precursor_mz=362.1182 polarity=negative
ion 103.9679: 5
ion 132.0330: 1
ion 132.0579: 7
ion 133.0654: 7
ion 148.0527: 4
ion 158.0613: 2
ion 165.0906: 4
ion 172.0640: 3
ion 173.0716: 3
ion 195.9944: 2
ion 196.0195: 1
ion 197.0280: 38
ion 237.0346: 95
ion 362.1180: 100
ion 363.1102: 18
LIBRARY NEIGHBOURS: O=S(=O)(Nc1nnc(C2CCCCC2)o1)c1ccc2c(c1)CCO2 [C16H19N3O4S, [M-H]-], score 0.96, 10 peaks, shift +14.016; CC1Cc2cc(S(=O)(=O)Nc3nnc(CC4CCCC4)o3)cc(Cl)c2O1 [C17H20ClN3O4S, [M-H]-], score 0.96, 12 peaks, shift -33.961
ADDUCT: [M-H]-
NEUTRAL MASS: 363.1253
CANDIDATE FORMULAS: C17H21N3O4S (+0.5 ppm), C18H14FN7O (+3.0 ppm), C9H26ClN7O2S2 (-6.4 ppm), C17H18FN3O5 (+6.7 ppm), C17H21F4NOS (-6.9 ppm); 90 CHNOPSFCl formulas within 10 ppm
FORMULA: C17H21N3O4S
RDBE: 9
NAME: N-(5-cyclohexyl-1,3,4-oxadiazol-2-yl)-2-methyl-2,3-dihydro-1-benzofuran-5-sulfonamide
SMILES: CC1Cc2cc(S(=O)(=O)Nc3nnc(C4CCCCC4)o3)ccc2O1
INSTRUMENT: Bruker timsTOF Pro 2
COLLISION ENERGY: 20/40/60 eV combined
CCS: 191.2
